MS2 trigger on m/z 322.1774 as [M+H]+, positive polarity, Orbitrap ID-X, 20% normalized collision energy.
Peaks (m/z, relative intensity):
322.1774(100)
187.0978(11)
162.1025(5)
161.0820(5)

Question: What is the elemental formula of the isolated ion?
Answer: C17H20N7+
Question: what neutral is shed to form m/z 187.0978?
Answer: C7H9N3
Question: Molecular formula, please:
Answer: C17H19N7
Question: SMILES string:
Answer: c1nc2c(c(N3CCN(c4ncnc5[nH]ccc45)CC3)n1)CCC2
